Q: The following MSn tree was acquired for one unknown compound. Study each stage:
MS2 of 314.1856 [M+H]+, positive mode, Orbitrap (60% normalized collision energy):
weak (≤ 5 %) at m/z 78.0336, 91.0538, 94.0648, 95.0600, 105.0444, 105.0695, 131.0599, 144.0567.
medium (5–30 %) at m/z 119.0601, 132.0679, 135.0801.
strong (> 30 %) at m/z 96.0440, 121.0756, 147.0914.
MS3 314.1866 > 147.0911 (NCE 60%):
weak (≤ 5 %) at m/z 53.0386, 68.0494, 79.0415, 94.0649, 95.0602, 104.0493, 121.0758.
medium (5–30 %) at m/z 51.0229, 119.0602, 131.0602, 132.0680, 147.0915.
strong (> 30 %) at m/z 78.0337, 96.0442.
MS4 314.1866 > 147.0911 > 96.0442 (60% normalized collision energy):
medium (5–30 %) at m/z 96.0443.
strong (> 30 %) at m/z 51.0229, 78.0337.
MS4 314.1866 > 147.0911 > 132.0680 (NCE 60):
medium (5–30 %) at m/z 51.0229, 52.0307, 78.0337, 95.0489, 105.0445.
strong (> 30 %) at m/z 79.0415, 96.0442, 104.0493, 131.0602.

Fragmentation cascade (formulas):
C18H24N3O2+ -(C9H13NO2)-> C9H11N2+ -(CH3)-> C8H8N2+
FORMULA	C18H23N3O2
SMILES	COc1ccc(C(O)CN2CCN(c3ccccn3)CC2)cc1
NAME	1-(4-METHOXYPHENYL)-2-[4-(PYRIDIN-2-YL)PIPERAZIN-1-YL]ETHAN-1-OL
